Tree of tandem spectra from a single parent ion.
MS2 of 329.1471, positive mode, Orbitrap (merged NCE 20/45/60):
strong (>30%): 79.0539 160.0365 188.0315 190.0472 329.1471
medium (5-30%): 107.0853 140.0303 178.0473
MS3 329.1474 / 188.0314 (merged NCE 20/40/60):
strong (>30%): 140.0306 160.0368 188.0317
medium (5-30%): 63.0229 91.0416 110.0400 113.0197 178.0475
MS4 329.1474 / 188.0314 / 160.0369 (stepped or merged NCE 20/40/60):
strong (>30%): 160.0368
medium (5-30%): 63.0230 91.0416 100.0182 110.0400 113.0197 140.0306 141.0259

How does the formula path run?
C16H20F3N2O2+, minus C8H15NO gives C8H5F3NO+, minus CO gives C7H5F3N+
Ionization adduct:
[M+H]+
Elemental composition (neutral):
C16H19F3N2O2
Molecular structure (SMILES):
Cc1nc(C(F)(F)F)ccc1C(=O)N1CCC(O)C12CCCC2
